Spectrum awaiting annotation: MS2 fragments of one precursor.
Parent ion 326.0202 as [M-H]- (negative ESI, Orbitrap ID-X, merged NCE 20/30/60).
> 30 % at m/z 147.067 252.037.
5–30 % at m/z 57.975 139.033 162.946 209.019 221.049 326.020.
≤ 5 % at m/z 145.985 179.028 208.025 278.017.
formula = C11H13N5OS3
name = 2-[(4,6-dimethylpyrimidin-2-yl)sulfanyl]-N-[5-(methylsulfanyl)-1,3,4-thiadiazol-2-yl]acetamide
smiles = CSc1nnc(NC(=O)CSc2nc(C)cc(C)n2)s1
